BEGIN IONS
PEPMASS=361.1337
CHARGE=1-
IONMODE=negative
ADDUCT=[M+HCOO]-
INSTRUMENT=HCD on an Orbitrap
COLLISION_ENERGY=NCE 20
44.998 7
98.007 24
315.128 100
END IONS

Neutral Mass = 316.1358
Precursor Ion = C17H21N4O3S-
Fragments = 315.128 C16H19N4OS-, 98.007 C4H4NS-
Neutral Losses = CH2O2 (formic acid from the adduct) to 315.128
Formula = C16H20N4OS
Rdbe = 9
Groups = aniline nitrogen; urea; pyridine; piperidine; thiophene
Smiles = O=C(NCC1CCN(c2ccccn2)CC1)Nc1cccs1
